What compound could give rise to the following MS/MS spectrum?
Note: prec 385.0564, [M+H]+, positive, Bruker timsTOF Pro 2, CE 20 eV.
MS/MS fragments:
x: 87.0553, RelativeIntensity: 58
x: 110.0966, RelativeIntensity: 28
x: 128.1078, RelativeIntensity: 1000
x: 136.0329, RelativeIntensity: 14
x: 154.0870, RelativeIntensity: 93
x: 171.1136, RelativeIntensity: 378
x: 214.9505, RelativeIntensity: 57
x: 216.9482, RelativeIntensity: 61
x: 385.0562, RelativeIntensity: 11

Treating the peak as [M+H]+ leaves a neutral of 385.0564 - 1.0073 = 384.0491 Da.
Elemental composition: C16H18BrFN2O3, +1.7 ppm, RDBE 8.
Working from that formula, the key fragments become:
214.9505 C8H5BrFO+, loss of C8H14N2O2
171.1136 C8H15N2O2+, loss of C8H4BrFO
128.1078 C7H14NO+, loss of C9H5BrFNO2
87.0553 C3H7N2O+, loss of C13H12BrFO2
Bond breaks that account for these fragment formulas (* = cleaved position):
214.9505 *C1COc2cc(F)c(Br)cc21
171.1136 *NC(=O)N1CCOCC2(CC2)C1
128.1078 *N1CCOCC2(CC2)C1
So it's O=C(NC1COc2cc(F)c(Br)cc21)N1CCOCC2(CC2)C1, which fits C16H18BrFN2O3.
Stereochemistry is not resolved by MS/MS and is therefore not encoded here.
